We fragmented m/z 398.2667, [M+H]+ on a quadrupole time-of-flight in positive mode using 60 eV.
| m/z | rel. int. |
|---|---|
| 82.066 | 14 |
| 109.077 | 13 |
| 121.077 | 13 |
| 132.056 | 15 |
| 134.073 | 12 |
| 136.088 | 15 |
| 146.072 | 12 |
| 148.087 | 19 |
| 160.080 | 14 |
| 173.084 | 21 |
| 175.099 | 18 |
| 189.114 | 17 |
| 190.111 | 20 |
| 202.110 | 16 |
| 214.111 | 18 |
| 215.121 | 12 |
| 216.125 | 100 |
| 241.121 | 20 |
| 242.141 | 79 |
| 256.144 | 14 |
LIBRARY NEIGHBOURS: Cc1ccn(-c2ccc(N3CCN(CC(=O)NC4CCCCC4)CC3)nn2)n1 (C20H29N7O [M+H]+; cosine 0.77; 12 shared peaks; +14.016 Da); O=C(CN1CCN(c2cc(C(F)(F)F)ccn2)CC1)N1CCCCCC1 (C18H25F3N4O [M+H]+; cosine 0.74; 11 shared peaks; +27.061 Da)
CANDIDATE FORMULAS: C21H31N7O (+1.0 ppm), C17H36FN3O6 (+1.5 ppm), C18H37F2N3O2S (+5.0 ppm), C23H37F2NS (-5.2 ppm), C20H38F3NOS (-8.0 ppm); 36 CHNOPSFCl formulas within 10 ppm
FORMULA: C21H31N7O
RDBE: 10
SMILES: Cc1cc(C)n(-c2cncc(N3CCN(CC(=O)NC4CCCCC4)CC3)n2)n1
